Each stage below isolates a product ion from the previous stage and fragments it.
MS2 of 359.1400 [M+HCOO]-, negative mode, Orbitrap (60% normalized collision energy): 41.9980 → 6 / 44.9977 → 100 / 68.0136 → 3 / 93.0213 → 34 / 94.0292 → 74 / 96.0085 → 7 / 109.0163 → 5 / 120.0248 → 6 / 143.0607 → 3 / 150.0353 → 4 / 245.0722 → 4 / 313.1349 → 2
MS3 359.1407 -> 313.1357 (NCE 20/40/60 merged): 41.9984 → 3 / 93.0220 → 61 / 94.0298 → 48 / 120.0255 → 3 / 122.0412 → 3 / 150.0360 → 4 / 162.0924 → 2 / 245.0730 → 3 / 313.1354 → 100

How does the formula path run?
C19H20FN2O4- -(CH2O2)-> C18H18FN2O2-
Determine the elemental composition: C18H19FN2O2. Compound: 2-(cyclopentyloxy)-N-(4-fluorobenzyl)isonicotinamide. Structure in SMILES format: c1cc(CNC(=O)c2ccnc(OC3CCCC3)c2)ccc1F.
